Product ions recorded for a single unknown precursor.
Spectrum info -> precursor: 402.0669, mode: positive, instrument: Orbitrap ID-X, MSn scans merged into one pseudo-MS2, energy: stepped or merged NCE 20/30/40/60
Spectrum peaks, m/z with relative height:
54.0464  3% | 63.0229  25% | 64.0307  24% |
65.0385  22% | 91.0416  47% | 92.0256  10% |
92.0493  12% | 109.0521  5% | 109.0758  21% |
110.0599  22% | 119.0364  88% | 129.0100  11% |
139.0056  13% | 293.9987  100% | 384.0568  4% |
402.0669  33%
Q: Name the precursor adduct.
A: [M+H]+
Q: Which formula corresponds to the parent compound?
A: C19H16ClN3O3S
Q: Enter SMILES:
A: O=C(NCc1ccccn1)c1ccc(NS(=O)(=O)c2cccc(Cl)c2)cc1
